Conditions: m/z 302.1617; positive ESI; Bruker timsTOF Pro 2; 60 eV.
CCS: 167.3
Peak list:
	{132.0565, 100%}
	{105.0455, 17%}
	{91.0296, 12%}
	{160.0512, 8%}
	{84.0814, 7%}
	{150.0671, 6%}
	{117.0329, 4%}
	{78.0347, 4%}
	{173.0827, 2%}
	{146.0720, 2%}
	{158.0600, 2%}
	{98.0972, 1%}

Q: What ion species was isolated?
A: [M+H]+
Q: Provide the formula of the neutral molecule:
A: C15H19N5O2
Q: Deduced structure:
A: n1cn(C)c2nccc(C(=O)N(C)C3CCCCNC3=O)c12
